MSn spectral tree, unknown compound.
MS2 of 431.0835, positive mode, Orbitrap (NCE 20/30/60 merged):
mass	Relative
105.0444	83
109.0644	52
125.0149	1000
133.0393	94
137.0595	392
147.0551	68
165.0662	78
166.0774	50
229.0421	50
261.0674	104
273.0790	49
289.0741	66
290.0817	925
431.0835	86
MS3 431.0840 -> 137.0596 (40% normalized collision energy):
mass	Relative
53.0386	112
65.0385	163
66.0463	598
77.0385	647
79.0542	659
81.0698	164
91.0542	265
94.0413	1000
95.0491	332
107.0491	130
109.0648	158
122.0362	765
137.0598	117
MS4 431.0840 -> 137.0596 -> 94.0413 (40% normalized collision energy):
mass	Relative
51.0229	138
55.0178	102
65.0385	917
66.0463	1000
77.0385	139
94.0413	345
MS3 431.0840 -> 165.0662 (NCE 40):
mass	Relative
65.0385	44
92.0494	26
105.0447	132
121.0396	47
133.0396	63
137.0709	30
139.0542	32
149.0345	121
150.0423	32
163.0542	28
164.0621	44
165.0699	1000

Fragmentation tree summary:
C21H20ClN2O4S+ -(C13H11ClN2O2S)-> C8H9O2+ -(C2H3O)-> C6H6O+
C21H20ClN2O4S+ -(C13H11ClO2S)-> C8H9N2O2+
ADDUCT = [M+H]+
FORMULA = C21H19ClN2O4S
NAME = N'-{2-[(3-chlorobenzyl)oxy]-3-methoxybenzylidene}benzenesulfonohydrazide
SMILES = COc1cccc(C=NNS(=O)(=O)c2ccccc2)c1OCc1cccc(Cl)c1
